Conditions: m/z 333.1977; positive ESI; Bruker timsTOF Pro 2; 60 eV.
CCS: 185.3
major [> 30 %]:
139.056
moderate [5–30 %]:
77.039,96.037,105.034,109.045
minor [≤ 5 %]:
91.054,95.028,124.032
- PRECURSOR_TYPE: [M+H-NH3]+
- State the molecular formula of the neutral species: C19H28FN3O2
- Structure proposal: COc1ccc(CN2CCN(C(=O)C3CCCC(N)C3)CC2)cc1F
